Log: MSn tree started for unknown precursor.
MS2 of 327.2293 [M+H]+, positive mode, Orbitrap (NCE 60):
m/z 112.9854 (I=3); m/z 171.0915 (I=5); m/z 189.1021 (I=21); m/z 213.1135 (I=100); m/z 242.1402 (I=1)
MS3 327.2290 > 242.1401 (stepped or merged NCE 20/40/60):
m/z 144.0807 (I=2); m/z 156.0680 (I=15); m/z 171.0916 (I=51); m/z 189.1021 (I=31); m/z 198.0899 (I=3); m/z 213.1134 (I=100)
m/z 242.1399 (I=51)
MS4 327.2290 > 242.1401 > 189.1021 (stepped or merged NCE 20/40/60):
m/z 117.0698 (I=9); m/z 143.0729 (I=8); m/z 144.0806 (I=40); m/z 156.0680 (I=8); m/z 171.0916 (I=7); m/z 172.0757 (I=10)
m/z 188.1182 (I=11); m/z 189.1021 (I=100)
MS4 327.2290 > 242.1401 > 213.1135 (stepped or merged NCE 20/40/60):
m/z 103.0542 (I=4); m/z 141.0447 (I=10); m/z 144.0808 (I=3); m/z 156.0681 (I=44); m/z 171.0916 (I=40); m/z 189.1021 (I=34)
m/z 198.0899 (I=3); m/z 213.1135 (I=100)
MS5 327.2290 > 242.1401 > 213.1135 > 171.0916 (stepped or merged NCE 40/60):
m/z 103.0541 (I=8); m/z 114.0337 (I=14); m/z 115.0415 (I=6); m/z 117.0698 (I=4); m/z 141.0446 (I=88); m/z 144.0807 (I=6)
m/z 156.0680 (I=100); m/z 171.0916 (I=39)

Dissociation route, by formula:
C18H27N6+ -(C5H11N)-> C13H16N5+ -(CH3N)-> C12H13N4+ -(CH2N2)-> C11H11N2+
Give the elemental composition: C18H26N6
Putative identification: N-(5-butyl-1,4,5,6-tetrahydro-1,3,5-triazin-2-yl)-6-ethyl-4-methylquinazolin-2-amine
SMILES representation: CCCCN1CN=C(Nc2nc(C)c3cc(CC)ccc3n2)NC1
